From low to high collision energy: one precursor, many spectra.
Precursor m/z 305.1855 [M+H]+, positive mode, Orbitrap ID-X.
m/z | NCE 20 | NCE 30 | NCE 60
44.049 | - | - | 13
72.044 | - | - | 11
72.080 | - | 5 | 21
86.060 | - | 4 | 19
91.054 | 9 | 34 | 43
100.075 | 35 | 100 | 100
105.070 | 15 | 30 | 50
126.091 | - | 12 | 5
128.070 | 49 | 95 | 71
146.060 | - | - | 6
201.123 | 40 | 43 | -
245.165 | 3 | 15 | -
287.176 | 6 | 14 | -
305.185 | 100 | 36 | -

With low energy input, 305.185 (C17H25N2O3+) is the prominent product ion; with high energy input, 100.075 (C5H10NO+) is.
1. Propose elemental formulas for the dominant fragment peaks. 287.176 C17H23N2O2+; 245.165 C15H21N2O+; 128.070 C6H10NO2+; 126.091 C7H12NO+; 105.070 C8H9+; 100.075 C5H10NO+; 91.054 C7H7+; 86.060 C4H8NO+
2. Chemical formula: C17H24N2O3
3. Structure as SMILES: CCN1CCOC(CC(=O)Nc2ccc(C(C)C)cc2)C1=O
